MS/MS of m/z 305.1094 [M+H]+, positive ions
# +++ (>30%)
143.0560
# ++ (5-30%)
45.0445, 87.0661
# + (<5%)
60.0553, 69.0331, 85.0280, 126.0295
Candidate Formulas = C10H16N4O7 (+0.7 ppm), C12H21N2O3PS (+3.5 ppm), C10H20Cl2F2N4 (-3.9 ppm); 27 CHNOPSFCl formulas within 5 ppm
Formula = C10H16N4O7
Class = Organooxygen compounds
Smiles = Nc1nc(=O)c(OC2OC(CO)C(O)C(O)C2O)c(N)[nH]1
Name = Vicine
Main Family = Fabaceae
Instrument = Orbitrap ID-X
Collision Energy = NCE 60%
